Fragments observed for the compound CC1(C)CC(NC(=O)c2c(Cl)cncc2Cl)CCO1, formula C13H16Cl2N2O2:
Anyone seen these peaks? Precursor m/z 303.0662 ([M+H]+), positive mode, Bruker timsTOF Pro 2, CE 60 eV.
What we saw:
mz 173.9525 intens 44 (C6H2Cl2NO+) / mz 147.9736 intens 29 (C5H4Cl2N+) / mz 145.9564 intens 100 (C5H2Cl2N+) / mz 136.9898 intens 2 (C6H2ClN2+) / mz 118.9450 intens 54 / mz 113.0039 intens 6 / mz 111.9954 intens 36 (C5H3ClN+) / mz 111.0001 intens 3 / mz 109.9801 intens 48 (C5HClN+) / mz 99.9932 intens 6 / mz 95.0859 intens 8 (C7H11+) / mz 93.0707 intens 4 (C7H9+) / mz 81.0722 intens 6 (C6H9+) / mz 78.0337 intens 3 (C5H4N+) / mz 76.0193 intens 15 (C5H2N+) / mz 75.0106 intens 3 (C5HN+) / mz 69.0703 intens 7 (C5H9+) / mz 67.0547 intens 16 (C5H7+)
CCS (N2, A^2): 161.5
